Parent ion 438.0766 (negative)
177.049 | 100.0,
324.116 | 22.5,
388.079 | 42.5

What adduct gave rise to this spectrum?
[M-H]-
Possible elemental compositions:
C19H19F2N3O3S2 (+0.7 ppm), C19H19FNO8P (+1.5 ppm), C16H20F3N3O4S2 (-2.0 ppm), C18H16ClF2N5O4 (-4.6 ppm), C12H24Cl2FN5O5S (-4.7 ppm); 136 CHNOPSFCl formulas within 5 ppm
Which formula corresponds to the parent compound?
C19H19F2N3O3S2
Assign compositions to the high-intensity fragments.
388.079 C18H18N3O3S2-; 177.049 C9H9N2S-
Which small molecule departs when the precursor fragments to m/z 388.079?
CF2
Proposed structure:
Cc1nn(CCNC(=O)c2ccccc2S(=O)(=O)C(F)F)c(C)c1-c1ccsc1
Instrument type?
Orbitrap ID-X
CE:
NCE 15/20/60 merged
